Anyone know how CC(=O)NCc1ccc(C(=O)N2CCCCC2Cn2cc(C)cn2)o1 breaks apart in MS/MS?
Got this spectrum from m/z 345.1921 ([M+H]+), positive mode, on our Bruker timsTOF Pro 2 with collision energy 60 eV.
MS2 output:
263.139/12 = C14H19N2O3+
205.110/15
176.107/11 = C11H14NO+
166.050/46 = C8H8NO3+
126.092/15 = C7H12NO+
124.040/14 = C6H6NO2+
98.097/13 = C6H12N+
97.029/17 = C5H5O2+
96.045/100 = C5H6NO+
81.033/8 = C5H5O+
78.034/36 = C5H4N+
68.050/8 = C4H6N+
Ion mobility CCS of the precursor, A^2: 176.6
